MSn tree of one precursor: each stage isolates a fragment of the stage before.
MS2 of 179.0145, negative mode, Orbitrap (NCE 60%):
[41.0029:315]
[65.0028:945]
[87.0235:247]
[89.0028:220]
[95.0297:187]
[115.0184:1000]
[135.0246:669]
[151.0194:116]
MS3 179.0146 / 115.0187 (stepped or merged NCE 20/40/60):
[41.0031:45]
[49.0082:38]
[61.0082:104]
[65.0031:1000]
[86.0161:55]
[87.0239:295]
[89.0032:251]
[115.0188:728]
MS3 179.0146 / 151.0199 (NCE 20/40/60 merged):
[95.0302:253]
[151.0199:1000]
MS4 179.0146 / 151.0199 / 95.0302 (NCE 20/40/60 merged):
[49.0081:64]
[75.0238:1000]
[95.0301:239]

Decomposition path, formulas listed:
C9H4FO3-, minus CHFO2 gives C8H3O-
C9H4FO3-, minus CO gives C8H4FO2-, minus C2O2 gives C6H4F-
{"adduct": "[M-H]-", "formula": "C9H5FO3", "smiles": "O=C(O)c1coc2ccc(F)cc12"}
